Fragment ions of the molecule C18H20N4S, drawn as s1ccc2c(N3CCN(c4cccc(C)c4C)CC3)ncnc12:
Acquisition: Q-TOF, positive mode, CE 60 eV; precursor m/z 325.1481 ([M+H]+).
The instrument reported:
m/z,I,annotation
110.006,26,
117.058,14,C8H7N+
125.017,21,
130.065,24,C9H8N+
131.073,18,C9H9N+
132.081,21,C9H10N+
134.007,25,
135.003,18,C6H3N2S+
137.017,56,C6H5N2S+
144.081,14,C10H10N+
151.033,100,
178.044,26,C8H8N3S+
